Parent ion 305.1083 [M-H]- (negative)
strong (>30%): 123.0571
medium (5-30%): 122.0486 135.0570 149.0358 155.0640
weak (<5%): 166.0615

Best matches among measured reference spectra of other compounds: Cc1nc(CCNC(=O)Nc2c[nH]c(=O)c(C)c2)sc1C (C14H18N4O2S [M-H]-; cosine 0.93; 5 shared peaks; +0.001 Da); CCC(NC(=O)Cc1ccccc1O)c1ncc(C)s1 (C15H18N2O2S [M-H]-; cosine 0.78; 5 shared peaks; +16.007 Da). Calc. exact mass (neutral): 306.1150. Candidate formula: C14H18N4O2S. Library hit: 3-[2-(5-methyl-1,3-thiazol-2-yl)propyl]-1-(5-methyl-6-oxo-1,6-dihydropyridin-3-yl)urea. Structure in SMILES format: Cc1cnc(C(C)CNC(=O)Nc2c[nH]c(=O)c(C)c2)s1. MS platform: Bruker timsTOF Pro 2. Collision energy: 40 eV. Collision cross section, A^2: 167.4.
